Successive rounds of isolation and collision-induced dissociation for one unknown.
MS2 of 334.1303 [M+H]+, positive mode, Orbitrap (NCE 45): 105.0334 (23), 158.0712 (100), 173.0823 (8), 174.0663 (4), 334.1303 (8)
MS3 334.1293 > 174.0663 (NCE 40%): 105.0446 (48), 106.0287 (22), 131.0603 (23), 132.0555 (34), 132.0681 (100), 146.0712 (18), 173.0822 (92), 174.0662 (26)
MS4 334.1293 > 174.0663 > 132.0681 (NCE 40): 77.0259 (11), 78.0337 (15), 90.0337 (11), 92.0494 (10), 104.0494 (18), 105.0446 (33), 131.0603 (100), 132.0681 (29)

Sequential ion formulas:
C18H16N5O2+ -(C9H8N2O)-> C9H8N3O+ -(CNO)-> C8H8N2+
FORMULA: C18H15N5O2
SMILES: Cn1cnc2cc(-c3noc(CNC(=O)c4ccccc4)n3)ccc21
NAME: N-{[3-(1-METHYL-1H-1,3-BENZODIAZOL-5-YL)-1,2,4-OXADIAZOL-5-YL]METHYL}BENZAMIDE
